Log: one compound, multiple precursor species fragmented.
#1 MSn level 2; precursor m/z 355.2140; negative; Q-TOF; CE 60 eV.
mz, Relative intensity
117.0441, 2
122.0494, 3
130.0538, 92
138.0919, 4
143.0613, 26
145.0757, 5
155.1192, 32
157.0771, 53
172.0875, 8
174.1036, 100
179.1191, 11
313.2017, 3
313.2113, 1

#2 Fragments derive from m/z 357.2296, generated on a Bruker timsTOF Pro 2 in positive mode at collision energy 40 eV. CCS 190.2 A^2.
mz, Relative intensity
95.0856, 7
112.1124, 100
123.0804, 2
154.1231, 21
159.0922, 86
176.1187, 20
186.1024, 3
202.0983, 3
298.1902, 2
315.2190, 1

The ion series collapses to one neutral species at 356.2213 from 355.2140 as [M-H]-, 356.2223 from 357.2296 as [M+H]+.
Which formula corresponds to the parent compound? C20H28N4O2. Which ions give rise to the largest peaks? from the [M-H]- precursor, 174.1036 C10H12N3-; 157.0771 C10H9N2-; 155.1192 C8H15N2O-; 143.0613 C9H7N2-; 130.0538 C8H6N2-. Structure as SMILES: CC(=O)NC1(C(=O)NCCCc2nc3ccccc3[nH]2)CCC(C)CC1.
